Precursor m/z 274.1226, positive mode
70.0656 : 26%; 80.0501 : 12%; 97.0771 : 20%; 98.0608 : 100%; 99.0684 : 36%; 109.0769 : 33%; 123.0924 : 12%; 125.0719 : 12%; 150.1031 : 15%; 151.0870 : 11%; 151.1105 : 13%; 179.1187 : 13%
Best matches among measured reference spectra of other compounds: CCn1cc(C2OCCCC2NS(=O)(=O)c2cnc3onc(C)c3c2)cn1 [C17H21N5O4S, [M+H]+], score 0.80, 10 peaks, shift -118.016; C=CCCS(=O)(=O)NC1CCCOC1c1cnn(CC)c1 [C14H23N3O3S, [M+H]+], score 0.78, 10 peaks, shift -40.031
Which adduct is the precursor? [M+H]+
What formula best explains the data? C11H19N3O3S
Structure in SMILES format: CCn1cc(C2OCCCC2NS(C)(=O)=O)cn1
Instrument: Bruker timsTOF Pro 2
Energy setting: 40 eV
Collision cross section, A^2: 156.4
